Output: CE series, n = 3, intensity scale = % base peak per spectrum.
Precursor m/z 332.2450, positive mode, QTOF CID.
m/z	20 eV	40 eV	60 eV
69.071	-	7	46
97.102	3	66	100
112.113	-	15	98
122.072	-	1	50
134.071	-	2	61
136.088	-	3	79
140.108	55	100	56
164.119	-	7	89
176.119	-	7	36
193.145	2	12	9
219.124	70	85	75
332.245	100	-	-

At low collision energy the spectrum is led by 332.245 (C18H30N5O+); at high energy, 97.102 (C7H13+) takes over.
adduct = [M+H]+
formula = C18H29N5O
smiles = CC1CCCC(C)N1C(=O)N1CCCC(c2nncn2C2CC2)C1
name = 1-[3-(4-cyclopropyl-4H-1,2,4-triazol-3-yl)piperidine-1-carbonyl]-2,6-dimethylpiperidine
